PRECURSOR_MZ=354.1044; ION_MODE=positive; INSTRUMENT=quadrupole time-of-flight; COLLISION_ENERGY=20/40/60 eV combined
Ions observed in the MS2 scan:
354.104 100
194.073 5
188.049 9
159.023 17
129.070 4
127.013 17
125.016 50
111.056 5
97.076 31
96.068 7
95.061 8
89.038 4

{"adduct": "[M+H]+", "formula": "C16H20ClN3O2S", "name": "5-({2-[(2-chlorophenyl)methyl]pyrrolidin-1-yl}sulfonyl)-1,4-dimethyl-1H-pyrazole", "smiles": "Cc1cnn(C)c1S(=O)(=O)N1CCCC1Cc1ccccc1Cl"}
